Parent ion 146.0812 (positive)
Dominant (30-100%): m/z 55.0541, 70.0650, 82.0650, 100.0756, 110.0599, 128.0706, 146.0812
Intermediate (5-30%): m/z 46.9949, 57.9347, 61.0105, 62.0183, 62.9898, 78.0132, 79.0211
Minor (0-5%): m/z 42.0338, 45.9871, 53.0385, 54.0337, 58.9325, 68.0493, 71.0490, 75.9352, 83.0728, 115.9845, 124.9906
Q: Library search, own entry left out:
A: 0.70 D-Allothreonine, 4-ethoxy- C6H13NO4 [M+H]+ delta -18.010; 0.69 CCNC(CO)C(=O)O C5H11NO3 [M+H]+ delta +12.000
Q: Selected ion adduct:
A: [M+H]+
Q: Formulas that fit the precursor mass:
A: C6H11NO3 (+0.2 ppm)
Q: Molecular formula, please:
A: C6H11NO3
Q: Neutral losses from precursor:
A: H2O (water) to 128.0706; CH2O2 (formic acid (or H2O + CO)) to 100.0756
Q: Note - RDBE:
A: 2
Q: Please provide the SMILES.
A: O=C(O)C1CCCCN1O
Q: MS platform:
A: Orbitrap ID-X
Q: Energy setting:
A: merged NCE 15/20/60
